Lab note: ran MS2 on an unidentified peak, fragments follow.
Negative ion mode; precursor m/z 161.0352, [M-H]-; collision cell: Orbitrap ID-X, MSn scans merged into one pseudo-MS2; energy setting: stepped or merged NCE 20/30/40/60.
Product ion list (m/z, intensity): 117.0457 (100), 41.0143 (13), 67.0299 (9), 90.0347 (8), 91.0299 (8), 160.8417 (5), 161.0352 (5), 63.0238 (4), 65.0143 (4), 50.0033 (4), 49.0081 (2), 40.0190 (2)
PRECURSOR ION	C8H5N2O2-
FRAGMENTS	117.0457 C7H5N2-
FORMULA	C8H6N2O2
RDBE	7
SMILES	O=C(O)c1ccc2cncn2c1
